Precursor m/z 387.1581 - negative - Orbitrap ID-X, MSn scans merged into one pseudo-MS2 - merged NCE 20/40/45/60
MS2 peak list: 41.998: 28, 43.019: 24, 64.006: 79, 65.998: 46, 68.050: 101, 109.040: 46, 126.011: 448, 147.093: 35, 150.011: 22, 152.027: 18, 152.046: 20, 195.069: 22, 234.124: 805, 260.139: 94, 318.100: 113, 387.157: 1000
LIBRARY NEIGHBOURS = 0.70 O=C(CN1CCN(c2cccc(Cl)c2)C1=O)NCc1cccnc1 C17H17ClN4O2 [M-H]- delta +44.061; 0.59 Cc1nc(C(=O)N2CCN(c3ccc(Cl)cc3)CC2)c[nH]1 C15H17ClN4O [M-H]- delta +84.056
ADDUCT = [M-H]-
FORMULA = C20H25ClN4O2
FRAGMENTS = 318.100 C16H17ClN3O2-; 260.139 C14H18N3O2-; 234.124 C12H16N3O2-; 126.011 C6H5ClN-; 68.050 C4H6N-
SMILES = C1CCCC(n2c(=O)cc(N3CCN(c4cccc(Cl)c4)CC3)[nH]c2=O)C1
